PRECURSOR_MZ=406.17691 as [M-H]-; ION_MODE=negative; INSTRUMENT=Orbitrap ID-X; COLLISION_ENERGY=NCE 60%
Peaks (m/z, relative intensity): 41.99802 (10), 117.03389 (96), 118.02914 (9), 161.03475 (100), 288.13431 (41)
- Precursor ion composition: C23H24N3O4-
- To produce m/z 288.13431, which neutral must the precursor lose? C8H6O
- Indicative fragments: 41.99802 = cyanate
- What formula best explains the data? C23H25N3O4
- How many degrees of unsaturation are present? 13
- Substructure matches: amide, tertiary amine, benzene ring, morpholine, furan
- Report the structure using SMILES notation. O=C(Nc1ccccc1C(=O)NCCCN1CCOCC1)c1cc2ccccc2o1
